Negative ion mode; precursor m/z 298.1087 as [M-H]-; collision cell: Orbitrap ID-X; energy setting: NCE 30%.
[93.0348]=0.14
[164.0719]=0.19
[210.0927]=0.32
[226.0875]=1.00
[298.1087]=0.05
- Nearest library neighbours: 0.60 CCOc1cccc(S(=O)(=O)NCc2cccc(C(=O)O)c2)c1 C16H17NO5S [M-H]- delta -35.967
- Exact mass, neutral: 299.1158
- Possible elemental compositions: C8H19FN5O4P (+0.4 ppm), C17H17NO4 (+0.7 ppm), C12H20F3NO2S (-2.4 ppm), C11H23Cl2N3O2 (-2.5 ppm); 14 CHNOPSFCl formulas within 5 ppm
- So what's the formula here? C17H17NO4
- Annotate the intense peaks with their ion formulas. 226.0875 C14H12NO2-, 210.0927 C14H12NO-, 164.0719 C9H10NO2-, 93.0348 C6H5O-
- Identify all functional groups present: carboxylic acid; amide; benzene ring
- Connectivity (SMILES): CCOc1ccc(C(=O)NCc2cccc(C(=O)O)c2)cc1
